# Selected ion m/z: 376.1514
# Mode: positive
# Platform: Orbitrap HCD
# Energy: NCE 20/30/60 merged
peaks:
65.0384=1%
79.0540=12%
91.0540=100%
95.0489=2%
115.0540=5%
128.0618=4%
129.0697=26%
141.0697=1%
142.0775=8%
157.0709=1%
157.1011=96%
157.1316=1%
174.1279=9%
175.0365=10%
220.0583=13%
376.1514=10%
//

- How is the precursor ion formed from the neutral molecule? [M+H-H2O]+
- Write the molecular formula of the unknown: C21H22F3NO3
- Annotation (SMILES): O=C(Cc1ccc(OC(F)(F)F)cc1)NC1CCC(O)(c2ccccc2)CC1
